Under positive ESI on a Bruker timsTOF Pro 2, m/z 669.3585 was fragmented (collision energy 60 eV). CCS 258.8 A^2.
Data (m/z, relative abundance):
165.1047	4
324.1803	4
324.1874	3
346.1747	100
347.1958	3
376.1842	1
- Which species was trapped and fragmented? [2M+Na]+
- If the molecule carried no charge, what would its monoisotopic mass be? 323.1845
- So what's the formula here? C16H25N3O4
- What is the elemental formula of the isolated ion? C32H50N6NaO8+
- Propose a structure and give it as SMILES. COCCC(COC)NC(=O)c1cncc(N2CCOCC2)c1
